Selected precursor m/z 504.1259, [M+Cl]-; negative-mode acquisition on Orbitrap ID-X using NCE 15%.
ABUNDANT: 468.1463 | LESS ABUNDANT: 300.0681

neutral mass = 469.1559
formula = C25H27NO6S
class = Quinolines and derivatives / Phenylquinolines
groups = ester, ketone, methoxy, benzene ring, thiophene
smiles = COC(=O)C1=C(C)NC2=C(C(=O)CC(c3cccs3)C2)C1c1ccc(OC)c(OC)c1OC
